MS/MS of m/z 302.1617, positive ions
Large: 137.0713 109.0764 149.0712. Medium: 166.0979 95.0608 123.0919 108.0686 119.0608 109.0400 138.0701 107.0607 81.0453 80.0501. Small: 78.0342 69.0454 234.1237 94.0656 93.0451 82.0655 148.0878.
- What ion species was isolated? [M+H]+
- Give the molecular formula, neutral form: C15H19N5O2
- Annotate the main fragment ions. 166.0979 C8H12N3O+; 149.0712 C8H9N2O+; 137.0713 C7H9N2O+; 109.0764 C6H9N2+; 95.0608 C5H7N2+
- Unsaturation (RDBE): 9
- Suggested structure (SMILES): Cn1nc(C(=O)NC2(c3ncc[nH]3)CCOC2)cc1C1CC1
- Instrument: Bruker timsTOF Pro 2
- Energy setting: 40 eV
- CCS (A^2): 178.4
